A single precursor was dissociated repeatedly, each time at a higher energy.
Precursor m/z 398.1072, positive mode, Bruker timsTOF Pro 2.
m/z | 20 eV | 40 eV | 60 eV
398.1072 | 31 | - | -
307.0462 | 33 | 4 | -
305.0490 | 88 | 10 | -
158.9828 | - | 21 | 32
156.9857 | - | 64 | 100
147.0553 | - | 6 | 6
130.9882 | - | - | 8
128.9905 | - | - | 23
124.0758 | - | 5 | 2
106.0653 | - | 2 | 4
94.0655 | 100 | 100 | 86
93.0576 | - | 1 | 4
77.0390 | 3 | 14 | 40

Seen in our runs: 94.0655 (C6H8N+) tops the low-energy scan, 156.9857 (C7H3ClFO+) tops the high-energy scan.
Precursor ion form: [M+H]+. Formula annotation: C21H17ClFN3O2. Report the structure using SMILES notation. Cc1ccc(NC(=O)Nc2ccccc2)cc1NC(=O)c1ccc(F)cc1Cl.
